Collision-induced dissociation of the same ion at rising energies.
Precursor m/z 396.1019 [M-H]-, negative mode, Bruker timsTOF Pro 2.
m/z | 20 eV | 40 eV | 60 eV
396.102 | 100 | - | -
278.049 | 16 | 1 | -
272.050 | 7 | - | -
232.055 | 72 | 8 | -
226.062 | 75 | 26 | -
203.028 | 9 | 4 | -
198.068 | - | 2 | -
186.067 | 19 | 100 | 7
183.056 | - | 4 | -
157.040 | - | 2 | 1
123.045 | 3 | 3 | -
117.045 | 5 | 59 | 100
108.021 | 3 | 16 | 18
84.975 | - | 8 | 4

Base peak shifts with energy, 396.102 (C20H18N3O4S-) first, then 117.045 (C7H5N2-) at the top of the ramp.
Fragment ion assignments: 278.049 C13H12NO4S-, 232.055 C11H10N3OS-, 226.062 C12H8N3O2-, 186.067 C10H8N3O-, 117.045 C7H5N2-
So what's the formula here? C20H19N3O4S
Proposed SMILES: N(C(=O)C1CSCN1C(=O)COc1ccc(OC)cc1)c1ccc(C#N)cc1
